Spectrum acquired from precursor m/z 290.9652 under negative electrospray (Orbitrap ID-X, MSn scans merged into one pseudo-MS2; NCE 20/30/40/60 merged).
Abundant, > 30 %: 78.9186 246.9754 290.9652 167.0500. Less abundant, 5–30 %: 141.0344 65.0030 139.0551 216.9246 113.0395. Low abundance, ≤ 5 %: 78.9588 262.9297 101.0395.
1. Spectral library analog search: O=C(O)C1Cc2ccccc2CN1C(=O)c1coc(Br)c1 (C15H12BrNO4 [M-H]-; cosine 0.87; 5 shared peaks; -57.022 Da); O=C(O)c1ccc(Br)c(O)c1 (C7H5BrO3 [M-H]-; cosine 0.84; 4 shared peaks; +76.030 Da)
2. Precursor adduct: [M-H]-
3. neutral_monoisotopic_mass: 291.9735
4. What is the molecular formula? C13H9BrO3
5. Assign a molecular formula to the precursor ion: C13H8BrO3-
6. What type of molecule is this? Benzene and substituted derivatives / Biphenyls and derivatives
7. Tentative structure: O=C(O)c1cc(-c2ccccc2)cc(Br)c1O
8. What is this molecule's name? 3-Bromo-5-phenylsalicylic acid
